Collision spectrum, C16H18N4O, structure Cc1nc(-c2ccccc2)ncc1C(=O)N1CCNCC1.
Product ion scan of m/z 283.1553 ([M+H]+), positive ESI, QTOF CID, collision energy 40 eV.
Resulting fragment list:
94.0295:100 197.0715:84 199.0870:30 142.0658:25 169.0771:25 87.0919:22 66.0342:16 163.0874:14
